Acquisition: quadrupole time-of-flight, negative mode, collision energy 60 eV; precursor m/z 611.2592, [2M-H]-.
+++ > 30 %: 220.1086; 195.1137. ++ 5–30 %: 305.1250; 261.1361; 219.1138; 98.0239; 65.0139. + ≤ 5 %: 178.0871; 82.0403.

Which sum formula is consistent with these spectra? C14H18N4O4
Please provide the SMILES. O=C(O)c1cc(NC(=O)C2CC(=O)N(C3CCCC3)C2)[nH]n1
